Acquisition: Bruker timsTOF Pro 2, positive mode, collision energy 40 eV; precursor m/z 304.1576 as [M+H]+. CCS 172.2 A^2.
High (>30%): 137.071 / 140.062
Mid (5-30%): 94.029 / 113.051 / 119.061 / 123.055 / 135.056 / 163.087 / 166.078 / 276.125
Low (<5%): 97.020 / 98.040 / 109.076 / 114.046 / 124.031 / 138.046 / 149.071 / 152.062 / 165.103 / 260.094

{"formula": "C15H18FN5O", "smiles": "CCOc1cccc(N2CCN(c3ncc(F)cn3)CC2)n1"}
